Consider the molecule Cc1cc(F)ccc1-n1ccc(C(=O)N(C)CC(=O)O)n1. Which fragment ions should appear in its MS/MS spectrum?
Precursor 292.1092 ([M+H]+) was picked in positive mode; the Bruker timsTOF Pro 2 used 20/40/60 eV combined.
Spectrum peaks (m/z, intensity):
203.062(100) / 160.044(31) / 148.057(13) / 135.048(7) / 292.110(6) / 146.041(5) / 221.073(4) / 133.033(4) / 101.039(3) / 246.104(3) / 175.067(3) / 109.045(3) / 173.051(3) / 128.050(3) / 108.037(2) / 121.045(2) / 174.058(2)
